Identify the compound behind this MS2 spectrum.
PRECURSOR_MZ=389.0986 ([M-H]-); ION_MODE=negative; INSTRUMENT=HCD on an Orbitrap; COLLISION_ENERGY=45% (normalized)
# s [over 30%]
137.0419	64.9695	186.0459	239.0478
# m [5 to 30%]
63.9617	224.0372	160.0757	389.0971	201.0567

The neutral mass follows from [M-H]- as 389.0986 + 1.0073 = 390.1059 Da.
Entry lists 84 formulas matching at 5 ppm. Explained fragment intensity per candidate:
C14H22F4N2O2S2 0.0 ppm, 95%
C21H23ClO3S +0.6 ppm, 85%
C12H19FN8O2S2 +0.6 ppm, 90%
C20H23O4PS +1.0 ppm, 85%
C19H22N2O3S2 -3.4 ppm, 100%
Of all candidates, C19H22N2O3S2 explains the product ions best (-3.4 ppm, RDBE 10).
Fragment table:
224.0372 C10H10NO3S-, loss of C9H11NS
186.0459 C7H10N2O2S-, loss of C12H11OS
160.0757 C10H10NO-, loss of C9H11NO2S2
137.0419 C8H9S-, loss of C11H12N2O3S
64.9695 HO2S-, loss of C19H20N2OS
63.9617 O2S-, loss of C19H21N2OS
The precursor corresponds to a C19H22N2O3S2 species with structure O=C1CCCN1c1ccc(S(=O)(=O)NCc2csc3c2CCCC3)cc1.
